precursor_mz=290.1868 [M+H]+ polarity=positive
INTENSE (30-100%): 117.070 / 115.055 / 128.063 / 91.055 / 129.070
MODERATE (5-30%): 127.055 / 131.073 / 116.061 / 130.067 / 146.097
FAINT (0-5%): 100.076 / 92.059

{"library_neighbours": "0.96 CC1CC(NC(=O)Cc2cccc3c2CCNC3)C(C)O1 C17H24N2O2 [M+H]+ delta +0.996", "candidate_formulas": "C16H23N3O2 (+1.7 ppm), C15H28ClNO2 (-4.6 ppm), C11H24ClN7 (+4.7 ppm), C13H27N3O2S (-9.9 ppm); 9 CHNOPSFCl formulas within 10 ppm", "formula": "C16H23N3O2", "fragments": "129.070 C10H9+, 128.063 C10H8+, 117.070 C9H9+, 115.055 C9H7+, 91.055 C7H7+", "diagnostic_ions": "100.076 = methylene-morpholinium, 91.055 = benzyl/tropylium", "smiles": "NCC1CN(C(=O)Cc2cccc3c2CCNC3)CCO1", "instrument": "Bruker timsTOF Pro 2", "collision_energy": "60 eV", "ccs": "161.9"}
